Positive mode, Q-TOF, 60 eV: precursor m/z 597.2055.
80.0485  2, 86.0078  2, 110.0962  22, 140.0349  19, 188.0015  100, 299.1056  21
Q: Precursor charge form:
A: [2M+H]+
Q: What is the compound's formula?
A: C13H18N2O4S
Q: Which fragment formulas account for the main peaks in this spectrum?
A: 299.1056 C13H19N2O4S+; 188.0015 C6H6NO4S+; 110.0962 C7H12N+
Q: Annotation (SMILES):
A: O=C(O)c1cc(S(=O)(=O)N2CC3CCCC3C2)cn1C
Q: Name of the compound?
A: 1-methyl-4-{octahydrocyclopenta[c]pyrrole-2-sulfonyl}-1H-pyrrole-2-carboxylic acid
